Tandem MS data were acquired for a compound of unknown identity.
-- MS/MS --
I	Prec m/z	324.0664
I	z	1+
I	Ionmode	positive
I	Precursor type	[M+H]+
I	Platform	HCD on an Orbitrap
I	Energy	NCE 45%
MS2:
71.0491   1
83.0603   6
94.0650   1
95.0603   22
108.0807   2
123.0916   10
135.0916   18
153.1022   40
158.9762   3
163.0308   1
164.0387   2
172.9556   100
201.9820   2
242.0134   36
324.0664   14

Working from [M+H]+: M = 324.0664 - 1.0073 = 323.0591 Da.
A 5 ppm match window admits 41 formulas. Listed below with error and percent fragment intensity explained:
C14H15ClN3O2P +0.3 ppm, 100%
C15H15Cl2N3O -0.3 ppm, 100%
C9H12F2N5O4P -1.2 ppm, 100%
C10H12ClF2N5O3 -1.7 ppm, 99%
C11H16ClFN3O3P -3.3 ppm, 100%
Rather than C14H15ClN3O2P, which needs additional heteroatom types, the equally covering C15H15Cl2N3O is selected (-0.3 ppm, RDBE 9).
Consistent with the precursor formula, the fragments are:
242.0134 C11H10Cl2NO+, loss of C4H6N2
172.9556 C7H3Cl2O+, loss of C8H13N3
135.0916 C8H11N2+, loss of C7H5Cl2NO
123.0916 C7H11N2+, loss of C8H5Cl2NO
95.0603 C5H7N2+, loss of C10H9Cl2NO
83.0603 C4H7N2+, loss of C11H9Cl2NO
Annotation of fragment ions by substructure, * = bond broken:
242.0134 *CC1CN(C(=O)c2cc(Cl)cc(Cl)c2)C1
172.9556 *C(=O)c1cc(Cl)cc(Cl)c1
135.0916 *CC(C*)Cn1cc(C)cn1
95.0603 *Cn1cc(C)cn1
This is 1-{[1-(3,5-dichlorobenzoyl)azetidin-3-yl]methyl}-4-methyl-1H-pyrazole (C15H15Cl2N3O): Cc1cnn(CC2CN(C(=O)c3cc(Cl)cc(Cl)c3)C2)c1
